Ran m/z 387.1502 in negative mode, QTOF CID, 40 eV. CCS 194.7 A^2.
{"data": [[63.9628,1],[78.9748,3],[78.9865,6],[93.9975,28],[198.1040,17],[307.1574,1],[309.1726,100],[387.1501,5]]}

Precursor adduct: [M-H]-
Molecule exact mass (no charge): 388.1569
Formula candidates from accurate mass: C11H26ClFN8O2S (+0.7 ppm), C19H24N4O3S (+1.5 ppm), C17H29N2O4PS (-2.8 ppm), C24H21FN2O2 (-3.2 ppm), C19H29FO3S2 (+8.4 ppm); 111 CHNOPSFCl formulas within 10 ppm
Determine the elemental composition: C19H24N4O3S
What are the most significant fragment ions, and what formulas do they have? 309.1726 C18H21N4O-; 198.1040 C12H12N3-; 93.9975 CH4NO2S-; 78.9865 CH3O2S-; 78.9748 HNO2S-
Unsaturation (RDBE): 10
Inferred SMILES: CS(=O)(=O)N1CCC(C(=O)Nc2c3c(nn2-c2ccccc2)CCC3)CC1
